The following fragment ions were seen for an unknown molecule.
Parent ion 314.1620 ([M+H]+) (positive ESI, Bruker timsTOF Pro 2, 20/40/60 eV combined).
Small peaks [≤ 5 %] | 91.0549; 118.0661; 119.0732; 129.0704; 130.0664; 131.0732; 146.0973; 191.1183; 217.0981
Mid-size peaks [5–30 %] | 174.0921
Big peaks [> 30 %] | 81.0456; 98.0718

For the [M+H]+ case the neutral comes to 314.1620 - 1.0073 = 313.1547 Da.
Formula: C16H19N5O2, +2.7 ppm, RDBE 10 (one of 27 candidates at 10 ppm).
Fragment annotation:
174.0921 C11H12NO+, loss of C5H8N4O
146.0973 C10H12N+, loss of C6H8N4O2
98.0718 C4H8N3+, loss of C12H12N2O2
81.0456 C4H5N2+, loss of C12H15N3O2
Explained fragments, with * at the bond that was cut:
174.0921 *Cc1cccc(N2CCCC2=O)c1
98.0718 *NCc1cc[nH]n1
81.0456 *Cc1cc[nH]n1
So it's O=C(NCc1cccc(N2CCCC2=O)c1)NCc1cc[nH]n1, which fits C16H19N5O2.
